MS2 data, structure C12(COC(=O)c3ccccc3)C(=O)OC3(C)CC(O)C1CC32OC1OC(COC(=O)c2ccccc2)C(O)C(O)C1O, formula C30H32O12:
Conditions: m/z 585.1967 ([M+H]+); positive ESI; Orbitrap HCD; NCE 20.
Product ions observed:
319.1173 / 19 <C17H19O6+>; 301.1071 / 12 <C17H17O5+>; 267.0862 / 20 <C13H15O6+>; 249.0756 / 18 <C13H13O5+>; 197.0807 / 50 <C10H13O4+>; 151.0752 / 11 <C9H11O2+>; 127.0388 / 5 <C6H7O3+>; 105.0333 / 100 <C7H5O+>
